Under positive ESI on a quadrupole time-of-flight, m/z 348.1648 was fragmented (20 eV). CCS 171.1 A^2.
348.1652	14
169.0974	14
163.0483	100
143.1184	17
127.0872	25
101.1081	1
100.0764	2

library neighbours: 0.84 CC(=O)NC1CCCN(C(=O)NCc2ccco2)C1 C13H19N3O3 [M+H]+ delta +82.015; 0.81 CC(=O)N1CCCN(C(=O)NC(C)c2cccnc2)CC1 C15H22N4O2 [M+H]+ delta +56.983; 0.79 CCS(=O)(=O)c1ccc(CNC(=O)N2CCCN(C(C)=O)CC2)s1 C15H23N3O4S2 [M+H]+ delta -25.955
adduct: [M+H]+
candidate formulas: C17H22FN5S (-1.4 ppm), C14H20F3N5O2 (+1.8 ppm), C19H23ClFN3 (+3.1 ppm), C17H17N9 (-9.1 ppm); 51 CHNOPSFCl formulas within 10 ppm
formula: C14H20F3N5O2
fragments: 169.0974 C8H13N2O2+; 163.0483 C6H6F3N2+; 143.1184 C7H15N2O+; 127.0872 C6H11N2O+
smiles: CC(=O)N1CCCN(C(=O)NC(c2cnn(C)c2)C(F)(F)F)CC1
